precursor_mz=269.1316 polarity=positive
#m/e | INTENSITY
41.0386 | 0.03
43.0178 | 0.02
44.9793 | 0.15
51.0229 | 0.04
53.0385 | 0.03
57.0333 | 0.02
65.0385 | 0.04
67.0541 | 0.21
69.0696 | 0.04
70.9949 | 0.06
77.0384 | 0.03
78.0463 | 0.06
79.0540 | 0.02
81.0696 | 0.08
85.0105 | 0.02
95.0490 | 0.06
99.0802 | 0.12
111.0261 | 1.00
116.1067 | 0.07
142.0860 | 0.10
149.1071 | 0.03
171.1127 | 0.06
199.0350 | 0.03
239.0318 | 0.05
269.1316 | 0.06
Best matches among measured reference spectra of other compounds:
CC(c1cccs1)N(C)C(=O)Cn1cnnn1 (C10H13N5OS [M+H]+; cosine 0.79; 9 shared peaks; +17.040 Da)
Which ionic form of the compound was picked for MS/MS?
[M+H]+
Which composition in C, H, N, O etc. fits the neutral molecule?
C13H20N2O2S
Single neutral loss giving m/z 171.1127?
C5H6S
Substructures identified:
urea; thiophene
Elucidated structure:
Cc1ccsc1CNC(=O)NCC1CCOCC1
MS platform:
Orbitrap ID-X, MSn scans merged into one pseudo-MS2
Energy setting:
stepped or merged NCE 15/20/40/60
